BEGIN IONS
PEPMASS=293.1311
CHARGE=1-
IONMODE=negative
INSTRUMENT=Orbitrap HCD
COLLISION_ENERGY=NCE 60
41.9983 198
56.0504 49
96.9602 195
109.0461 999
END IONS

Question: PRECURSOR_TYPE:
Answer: [M-H]-
Question: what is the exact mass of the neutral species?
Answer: 294.1380
Question: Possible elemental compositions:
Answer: C15H19FN2O3 (+1.4 ppm), C13H24FO4P (-4.2 ppm), C10H20ClFN6O (+4.3 ppm), C14H24ClFO3 (-4.8 ppm), C9H20FN6O2P (+4.9 ppm); 13 CHNOPSFCl formulas within 5 ppm
Question: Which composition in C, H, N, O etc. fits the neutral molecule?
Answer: C15H19FN2O3
Question: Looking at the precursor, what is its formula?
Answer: C15H18FN2O3-
Question: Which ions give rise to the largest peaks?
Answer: 109.0461 C7H6F-, 56.0504 C3H6N-, 41.9983 CNO-
Question: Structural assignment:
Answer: Cc1cc(C(=O)N2CCCN(CC(=O)O)CC2)ccc1F
